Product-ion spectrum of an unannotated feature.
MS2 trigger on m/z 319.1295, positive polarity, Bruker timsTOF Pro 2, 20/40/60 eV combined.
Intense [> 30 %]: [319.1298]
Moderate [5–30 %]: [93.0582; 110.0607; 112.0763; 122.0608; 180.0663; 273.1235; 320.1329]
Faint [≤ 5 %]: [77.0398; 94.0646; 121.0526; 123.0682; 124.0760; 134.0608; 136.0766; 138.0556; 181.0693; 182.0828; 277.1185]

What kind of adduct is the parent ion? [M+H]+. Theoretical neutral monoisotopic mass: 318.1216. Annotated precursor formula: C16H19N2O5+. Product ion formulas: 273.1235 C15H17N2O3+; 180.0663 C9H10NO3+; 122.0608 C7H8NO+; 110.0607 C6H8NO+; 93.0582 C6H7N+. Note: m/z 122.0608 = C7H8NO+. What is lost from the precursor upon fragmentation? CH2O2 (formic acid (or H2O + CO)) to 273.1235. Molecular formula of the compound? C16H18N2O5. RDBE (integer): 9. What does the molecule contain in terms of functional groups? carboxylic acid, amide, benzene ring. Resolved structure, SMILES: Cc1cc(OCC(=O)O)ccc1NC(=O)Cc1c(C)noc1C.
